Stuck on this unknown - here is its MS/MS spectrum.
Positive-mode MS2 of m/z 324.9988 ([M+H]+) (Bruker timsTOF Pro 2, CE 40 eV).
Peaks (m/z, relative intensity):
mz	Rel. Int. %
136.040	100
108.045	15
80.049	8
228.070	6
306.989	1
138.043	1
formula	C13H10BrFN2O2
smiles	Cc1ccc(C(=O)Nc2ccc(F)c(Br)c2)c(=O)[nH]1
